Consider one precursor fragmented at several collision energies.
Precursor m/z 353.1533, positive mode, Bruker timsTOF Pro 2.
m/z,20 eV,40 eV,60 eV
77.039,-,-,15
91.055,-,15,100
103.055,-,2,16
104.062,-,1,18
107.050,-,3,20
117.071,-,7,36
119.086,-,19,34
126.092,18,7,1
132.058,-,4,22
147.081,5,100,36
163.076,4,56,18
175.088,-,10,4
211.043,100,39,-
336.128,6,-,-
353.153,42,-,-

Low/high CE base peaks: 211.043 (C10H11O3S+) / 91.055 (C7H7+).
So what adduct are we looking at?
[M+H]+
Fragment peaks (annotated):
211.043 C10H11O3S+; 147.081 C10H11O+; 132.058 C9H8O+; 126.092 C7H12NO+; 119.086 C9H11+; 117.071 C9H9+; 107.050 C7H7O+; 104.062 C8H8+
What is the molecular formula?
C17H24N2O4S
Proposed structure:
c1cc(S(=O)(=O)NC2CCC(=O)NC2(C)C)cc2c1OC(C)(C)C2
